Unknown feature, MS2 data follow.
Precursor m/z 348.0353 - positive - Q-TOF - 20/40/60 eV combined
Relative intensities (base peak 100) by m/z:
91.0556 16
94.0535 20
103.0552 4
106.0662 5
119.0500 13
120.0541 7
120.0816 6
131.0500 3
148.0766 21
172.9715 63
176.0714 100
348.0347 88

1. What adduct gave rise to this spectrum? [M+H]+
2. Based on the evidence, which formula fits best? C15H14BrN3O2
3. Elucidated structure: c1(NC(C)c2ccc3c(c2)NC(=O)CO3)cncc(Br)c1
4. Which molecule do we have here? 6-{1-[(5-bromopyridin-3-yl)amino]ethyl}-3,4-dihydro-2H-1,4-benzoxazin-3-one
